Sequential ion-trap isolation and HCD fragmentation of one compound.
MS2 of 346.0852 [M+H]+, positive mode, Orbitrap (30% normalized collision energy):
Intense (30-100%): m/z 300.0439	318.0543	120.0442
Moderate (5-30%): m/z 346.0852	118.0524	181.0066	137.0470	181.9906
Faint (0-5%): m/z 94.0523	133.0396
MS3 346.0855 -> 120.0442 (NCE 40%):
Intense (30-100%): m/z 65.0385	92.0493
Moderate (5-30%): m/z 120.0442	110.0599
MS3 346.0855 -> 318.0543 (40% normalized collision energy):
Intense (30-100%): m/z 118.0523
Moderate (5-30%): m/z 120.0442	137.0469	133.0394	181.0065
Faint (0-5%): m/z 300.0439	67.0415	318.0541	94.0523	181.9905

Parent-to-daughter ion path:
C16H16N3O4S+ -(C9H10N2O3S)-> C7H6NO+
C16H16N3O4S+ -(C2H4)-> C14H12N3O4S+
Molecular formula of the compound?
C16H15N3O4S
Structure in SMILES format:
CCOC(=O)c1ccc(NS(=O)(=O)c2c[nH]c3ncccc23)cc1
